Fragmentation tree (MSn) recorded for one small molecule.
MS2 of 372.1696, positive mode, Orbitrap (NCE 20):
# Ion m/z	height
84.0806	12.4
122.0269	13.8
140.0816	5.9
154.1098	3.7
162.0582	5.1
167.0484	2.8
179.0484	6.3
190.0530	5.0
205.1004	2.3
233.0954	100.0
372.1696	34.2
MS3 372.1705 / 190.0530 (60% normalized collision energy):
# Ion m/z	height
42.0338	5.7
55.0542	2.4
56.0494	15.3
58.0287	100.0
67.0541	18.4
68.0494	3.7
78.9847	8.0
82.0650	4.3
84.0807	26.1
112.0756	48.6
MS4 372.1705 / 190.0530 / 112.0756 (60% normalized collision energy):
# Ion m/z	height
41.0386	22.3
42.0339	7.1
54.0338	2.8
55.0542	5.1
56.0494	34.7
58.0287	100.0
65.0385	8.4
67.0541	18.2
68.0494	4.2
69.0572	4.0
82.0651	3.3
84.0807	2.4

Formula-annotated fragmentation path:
C15H26N5O4S+, minus C8H14N4O gives C7H12NO3S+, minus CH2O2S gives C6H10NO+
Which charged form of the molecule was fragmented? [M+H]+. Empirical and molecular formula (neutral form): C15H25N5O4S. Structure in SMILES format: CN(C)c1nccnc1OC1CCCN(C(=O)CN(C)S(C)(=O)=O)C1.
